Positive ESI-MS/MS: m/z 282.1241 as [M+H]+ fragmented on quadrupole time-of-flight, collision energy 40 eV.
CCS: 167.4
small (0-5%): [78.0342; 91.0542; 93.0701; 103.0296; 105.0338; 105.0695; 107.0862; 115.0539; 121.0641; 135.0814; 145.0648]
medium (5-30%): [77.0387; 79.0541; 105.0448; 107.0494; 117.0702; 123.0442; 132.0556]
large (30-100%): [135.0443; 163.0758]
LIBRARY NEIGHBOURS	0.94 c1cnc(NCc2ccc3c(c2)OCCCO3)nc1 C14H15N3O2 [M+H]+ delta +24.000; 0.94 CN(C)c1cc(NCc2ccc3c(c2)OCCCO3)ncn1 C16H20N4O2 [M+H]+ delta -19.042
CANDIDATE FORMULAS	C16H15N3O2 (+1.4 ppm), C11H18F3N3S (-1.9 ppm), C9H20FN5S2 (+8.6 ppm); 22 CHNOPSFCl formulas within 10 ppm
FORMULA	C16H15N3O2
DIAGNOSTIC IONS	107.0494 = hydroxybenzyl, 91.0542 = benzyl/tropylium, 77.0387 = phenyl
GROUPS	nitrile; benzene ring; pyridine
SMILES	N#Cc1cccnc1NCc1ccc2c(c1)OCCCO2
